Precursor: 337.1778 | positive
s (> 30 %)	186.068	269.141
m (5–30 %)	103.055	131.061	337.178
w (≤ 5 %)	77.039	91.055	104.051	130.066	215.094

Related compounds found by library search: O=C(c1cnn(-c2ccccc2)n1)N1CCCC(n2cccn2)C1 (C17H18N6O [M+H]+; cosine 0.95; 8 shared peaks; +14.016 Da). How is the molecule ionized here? [M+H]+. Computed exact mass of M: 336.1699. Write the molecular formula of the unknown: C18H20N6O. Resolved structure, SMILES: n1cc(C(=O)N2CCCC(n3cccn3)C2)nn1-c1cccc(C)c1. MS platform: Bruker timsTOF Pro 2. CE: 20/40/60 eV combined. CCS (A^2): 184.3.
